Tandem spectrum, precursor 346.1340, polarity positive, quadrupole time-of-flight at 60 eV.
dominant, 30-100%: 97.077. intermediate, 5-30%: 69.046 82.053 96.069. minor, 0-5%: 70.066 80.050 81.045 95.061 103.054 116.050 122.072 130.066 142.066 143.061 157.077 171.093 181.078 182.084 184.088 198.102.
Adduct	[M+H]+
Formula	C16H19N5O2S
Smiles	Cc1cccc(S(=O)(=O)N2CCN(C)C(c3ncc[nH]3)C2)c1C#N
